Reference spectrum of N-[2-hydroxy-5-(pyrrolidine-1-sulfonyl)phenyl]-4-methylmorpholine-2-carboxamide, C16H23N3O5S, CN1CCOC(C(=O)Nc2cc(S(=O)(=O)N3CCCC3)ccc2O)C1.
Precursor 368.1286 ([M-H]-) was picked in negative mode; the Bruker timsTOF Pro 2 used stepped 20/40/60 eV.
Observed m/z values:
strong (>30%): 368.1290 241.0660 234.1013
medium (5-30%): 170.9997 123.0331 107.0378
weak (<5%): 250.0966 134.0245
CCS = 192.9
